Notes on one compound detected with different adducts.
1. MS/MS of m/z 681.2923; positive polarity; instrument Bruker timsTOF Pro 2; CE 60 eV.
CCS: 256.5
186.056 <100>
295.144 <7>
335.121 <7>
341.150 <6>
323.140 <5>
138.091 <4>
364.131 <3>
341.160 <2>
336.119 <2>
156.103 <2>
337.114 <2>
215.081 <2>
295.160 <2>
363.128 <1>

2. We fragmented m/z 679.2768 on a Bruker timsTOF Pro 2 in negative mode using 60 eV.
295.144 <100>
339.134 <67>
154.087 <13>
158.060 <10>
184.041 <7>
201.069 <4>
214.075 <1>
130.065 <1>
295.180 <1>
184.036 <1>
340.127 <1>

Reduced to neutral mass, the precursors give 340.1425 from 681.2923 as [2M+H]+, 340.1420 from 679.2768 as [2M-H]-.
{"formula": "C19H20N2O4", "fragments": "from the [2M-H]- precursor, 339.134 C19H19N2O4-; 295.144 C18H19N2O2-; 184.041 C11H6NO2-; 158.060 C10H8NO-; 154.087 C8H12NO2-", "smiles": "C12CCCC1(C(=O)O)CN(C(=O)c1c(O)nc3ccccc3c1C)C2"}
